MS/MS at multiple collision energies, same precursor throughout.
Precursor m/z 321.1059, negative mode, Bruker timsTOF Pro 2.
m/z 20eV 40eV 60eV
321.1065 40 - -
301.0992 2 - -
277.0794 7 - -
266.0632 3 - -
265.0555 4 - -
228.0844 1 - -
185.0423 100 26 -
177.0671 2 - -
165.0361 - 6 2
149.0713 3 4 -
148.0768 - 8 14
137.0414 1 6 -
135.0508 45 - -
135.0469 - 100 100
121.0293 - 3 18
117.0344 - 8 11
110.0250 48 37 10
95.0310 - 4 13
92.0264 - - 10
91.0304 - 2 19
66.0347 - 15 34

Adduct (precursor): [M-H]-
Which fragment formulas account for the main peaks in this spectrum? 185.0423 C9H7F2O2-; 148.0768 C9H10NO-; 121.0293 C7H5O2-; 117.0344 C8H5O-; 110.0250 C5H4NO2-; 92.0264 C6H4O-; 91.0304 C5H3N2-; 66.0347 C4H4N-
Based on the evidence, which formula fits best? C16H16F2N2O3
Assigned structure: O=C(c1ccc[nH]1)N1CCOC(c2cccc(OC(F)F)c2)C1
Name: 2-[3-(difluoromethoxy)phenyl]-4-(1H-pyrrole-2-carbonyl)morpholine
